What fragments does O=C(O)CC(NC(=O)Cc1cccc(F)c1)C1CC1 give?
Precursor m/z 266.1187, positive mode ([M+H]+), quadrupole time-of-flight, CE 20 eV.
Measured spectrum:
266.1197 : 20 "C14H17FNO3+", 248.1088 : 11 "C14H15FNO2+", 220.1140 : 3 "C13H15FNO+", 206.0985 : 51 "C12H13FNO+", 154.0673 : 100 "C8H9FNO+", 130.0872 : 15 "C6H12NO2+", 113.0604 : 23 "C6H9O2+", 112.0766 : 19 "C6H10NO+", 109.0456 : 28 "C7H6F+", 95.0499 : 29, 71.0501 : 9 "C4H7O+", 70.0658 : 5 "C4H8N+"
